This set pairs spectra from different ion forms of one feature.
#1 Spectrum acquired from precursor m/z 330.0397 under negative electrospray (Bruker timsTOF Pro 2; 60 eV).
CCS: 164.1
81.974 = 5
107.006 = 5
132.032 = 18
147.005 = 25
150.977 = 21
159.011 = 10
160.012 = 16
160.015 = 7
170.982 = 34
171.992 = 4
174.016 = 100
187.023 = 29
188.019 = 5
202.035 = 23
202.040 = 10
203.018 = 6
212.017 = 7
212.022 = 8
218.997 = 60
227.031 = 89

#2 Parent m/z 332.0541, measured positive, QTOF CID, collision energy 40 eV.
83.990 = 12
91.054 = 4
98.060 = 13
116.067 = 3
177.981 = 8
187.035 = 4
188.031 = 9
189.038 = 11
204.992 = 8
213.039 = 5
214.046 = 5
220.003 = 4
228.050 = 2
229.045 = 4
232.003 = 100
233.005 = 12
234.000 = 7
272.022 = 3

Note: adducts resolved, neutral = 331.0470 from 330.0397 as [M-H]-, 331.0468 from 332.0541 as [M+H]+.
Based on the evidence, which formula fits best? C10H8F3N7OS
For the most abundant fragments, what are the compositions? from the [M-H]- precursor, 218.997 C6H2F3N4S-, 187.023 C6H2F3N4-
Annotation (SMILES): FC(F)(F)c1cc(Sc2nnc(COC)[nH]2)n2ncnc2n1
